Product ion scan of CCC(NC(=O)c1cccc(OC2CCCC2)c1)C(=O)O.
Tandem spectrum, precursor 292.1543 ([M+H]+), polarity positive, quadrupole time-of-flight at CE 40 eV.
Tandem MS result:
+++ (>30%): 121.029, 93.035
++ (5-30%): 189.092
